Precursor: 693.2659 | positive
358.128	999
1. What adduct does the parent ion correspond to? [2M+Na]+
2. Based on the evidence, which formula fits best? C18H17N5O2
3. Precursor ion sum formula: C36H34N10NaO4+
4. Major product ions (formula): 358.128 C18H17N5NaO2+
5. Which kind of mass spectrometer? Bruker timsTOF Pro 2
6. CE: 40 eV
7. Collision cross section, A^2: 268.1
